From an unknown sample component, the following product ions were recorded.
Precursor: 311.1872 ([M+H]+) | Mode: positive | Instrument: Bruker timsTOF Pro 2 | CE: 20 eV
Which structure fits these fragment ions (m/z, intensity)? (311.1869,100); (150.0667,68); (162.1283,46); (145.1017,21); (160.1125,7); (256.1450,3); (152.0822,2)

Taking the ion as [M+H]+, the neutral mass is 311.1872 - 1.0073 = 310.1799 Da.
Got 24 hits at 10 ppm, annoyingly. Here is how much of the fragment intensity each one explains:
C10H24ClFN8 +0.9 ppm, 52%
C18H22N4O +1.8 ppm, 100%
C15H23FN4O2 -1.9 ppm, 98%
C15H26N4OS -9.1 ppm, 98%
Coverage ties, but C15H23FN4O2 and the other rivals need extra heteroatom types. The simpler C18H22N4O is right (+1.8 ppm; RDBE 10).
Main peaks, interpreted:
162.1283 C11H16N+, loss of C7H7N3O
160.1125 C11H14N+, loss of C7H9N3O
150.0667 C7H8N3O+, loss of C11H15N
145.1017 C11H13+, loss of C7H10N4O
Assign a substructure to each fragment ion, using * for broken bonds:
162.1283 *N1CCCC1c1cccc(C)c1
160.1125 *N1CCCC1c1cccc(C)c1
150.0667 *C(=O)Nc1cnc(CC)nc1
145.1017 *CCCC(*)c1cccc(C)c1
The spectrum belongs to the C18H22N4O compound CCc1ncc(NC(=O)N2CCCC2c2cccc(C)c2)cn1.
